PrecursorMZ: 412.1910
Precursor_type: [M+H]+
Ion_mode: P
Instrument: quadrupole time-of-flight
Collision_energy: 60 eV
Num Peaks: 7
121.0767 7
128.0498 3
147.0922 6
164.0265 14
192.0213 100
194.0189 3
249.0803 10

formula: C22H26ClN5O
smiles: Cc1[nH]c2ccc(Cl)cc2c1C(=O)NC(C)CN1CCN(c2ccccn2)CC1
